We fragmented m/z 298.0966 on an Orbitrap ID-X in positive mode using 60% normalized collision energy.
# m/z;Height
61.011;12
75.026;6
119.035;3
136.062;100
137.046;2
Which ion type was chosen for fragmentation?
[M+H]+
What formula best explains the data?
C11H15N5O3S
Give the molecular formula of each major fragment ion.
136.062 C5H6N5+, 75.026 C3H7S+, 61.011 C2H5S+
What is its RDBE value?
7
Is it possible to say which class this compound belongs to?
5-deoxy-5-thionucleosides
Substructures:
alcohol; thioether; imidazole; pyrimidine
Resolved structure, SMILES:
CSCC1OC(n2cnc3c(N)ncnc32)C(O)C1O
Library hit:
Methylthioadenosine
Which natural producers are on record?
Homo sapiens, Ephedra distachya, Arabidopsis thaliana
